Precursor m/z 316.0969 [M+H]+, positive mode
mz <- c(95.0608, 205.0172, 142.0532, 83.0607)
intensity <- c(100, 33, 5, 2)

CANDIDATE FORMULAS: C20H13NO3 (+0.3 ppm), C12H14F5NO3 (+0.8 ppm), C15H14ClN5O (+3.0 ppm), C16H9N7O (+8.8 ppm); 54 CHNOPSFCl formulas within 10 ppm
FORMULA: C15H14ClN5O
SMILES: Cn1ccnc1CNC(=O)c1ccn(-c2ccc(Cl)cc2)n1
INSTRUMENT: Bruker timsTOF Pro 2
COLLISION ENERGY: 40 eV
CCS: 179.1
